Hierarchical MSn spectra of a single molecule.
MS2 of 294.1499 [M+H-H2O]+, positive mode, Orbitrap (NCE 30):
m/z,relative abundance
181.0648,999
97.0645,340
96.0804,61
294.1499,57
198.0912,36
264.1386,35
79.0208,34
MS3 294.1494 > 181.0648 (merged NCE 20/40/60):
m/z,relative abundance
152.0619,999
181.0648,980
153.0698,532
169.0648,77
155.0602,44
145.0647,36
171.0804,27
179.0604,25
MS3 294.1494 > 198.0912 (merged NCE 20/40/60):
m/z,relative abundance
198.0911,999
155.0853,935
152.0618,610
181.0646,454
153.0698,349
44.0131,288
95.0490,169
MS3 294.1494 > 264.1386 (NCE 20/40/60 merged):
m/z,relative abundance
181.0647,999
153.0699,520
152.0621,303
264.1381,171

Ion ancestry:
C19H20NO2+ -(C6H11NO)-> C13H9O+
C19H20NO2+ -(C6H8O)-> C13H12NO+
C19H20NO2+ -(CH2O)-> C18H18NO+
FORMULA: C19H21NO3
SMILES: O=C(NCC1(O)CCOCC1)c1ccc(-c2ccccc2)cc1
